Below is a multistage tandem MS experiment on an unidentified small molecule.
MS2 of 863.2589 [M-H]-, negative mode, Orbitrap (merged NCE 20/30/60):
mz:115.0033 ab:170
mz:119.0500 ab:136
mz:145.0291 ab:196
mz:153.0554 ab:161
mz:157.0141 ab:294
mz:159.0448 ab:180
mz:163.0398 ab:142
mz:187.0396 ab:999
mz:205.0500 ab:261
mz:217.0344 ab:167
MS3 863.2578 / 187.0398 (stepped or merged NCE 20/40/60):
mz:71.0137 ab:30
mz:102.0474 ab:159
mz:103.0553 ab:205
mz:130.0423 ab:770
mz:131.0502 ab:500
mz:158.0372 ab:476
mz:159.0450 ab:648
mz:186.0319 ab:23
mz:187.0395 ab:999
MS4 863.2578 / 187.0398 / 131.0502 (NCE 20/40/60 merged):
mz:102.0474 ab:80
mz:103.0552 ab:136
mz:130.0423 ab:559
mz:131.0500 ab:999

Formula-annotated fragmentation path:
C40H47O21-, minus C29H40O18 gives C11H7O3-, minus C2O2 gives C9H7O-
Q: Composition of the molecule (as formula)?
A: C40H48O21
Q: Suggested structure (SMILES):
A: CC(C)CC1(C(=O)OCc2ccc(OC3OC(CO)C(O)C(O)C3O)cc2)CC(=O)OC(C(=O)O)CC(=O)OCC2OC(O1)C(OC(=O)C=Cc1ccc(O)cc1)C(O)C2O
